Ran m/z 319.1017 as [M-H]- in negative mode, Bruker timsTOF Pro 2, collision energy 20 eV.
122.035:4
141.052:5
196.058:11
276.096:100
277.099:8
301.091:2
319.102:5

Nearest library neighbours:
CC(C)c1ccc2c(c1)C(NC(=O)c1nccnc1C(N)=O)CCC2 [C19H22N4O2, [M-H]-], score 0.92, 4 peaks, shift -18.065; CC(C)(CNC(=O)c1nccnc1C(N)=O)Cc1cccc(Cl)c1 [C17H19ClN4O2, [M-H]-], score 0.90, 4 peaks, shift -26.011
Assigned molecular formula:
C15H14F2N4O2
What's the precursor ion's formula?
C15H13F2N4O2-
double_bond_equivalents:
10
Name:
N2-[2-(3,4-difluorophenyl)propyl]pyrazine-2,3-dicarboxamide
SMILES:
c1(F)cc(C(C)CNC(=O)c2nccnc2C(N)=O)ccc1F
